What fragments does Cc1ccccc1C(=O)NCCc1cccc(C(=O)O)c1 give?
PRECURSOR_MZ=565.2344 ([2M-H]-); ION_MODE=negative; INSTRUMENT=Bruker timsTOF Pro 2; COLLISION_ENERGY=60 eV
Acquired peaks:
91.056 (999), 116.050 (95), 134.061 (572), 135.044 (50), 146.061 (36), 209.096 (39), 238.124 (858), 282.113 (466)
Collision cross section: 230.4
